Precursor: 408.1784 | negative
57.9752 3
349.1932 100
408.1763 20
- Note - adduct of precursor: [M-H]-
- Neutral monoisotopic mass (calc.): 409.1858
- Formula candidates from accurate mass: C20H31N3O2S2 (-0.2 ppm), C14H30F3N3O5S (-0.4 ppm), C15H23F4N7O2 (+1.8 ppm), C20H25F6NO (+4.0 ppm); 53 CHNOPSFCl formulas within 5 ppm
- What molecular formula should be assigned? C20H31N3O2S2
- Which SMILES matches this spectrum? C(C)CCCCCCCCCCc1ccc(S(=O)(=O)Nc2nncs2)cc1
- MS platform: Orbitrap ID-X
- Collision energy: NCE 30%
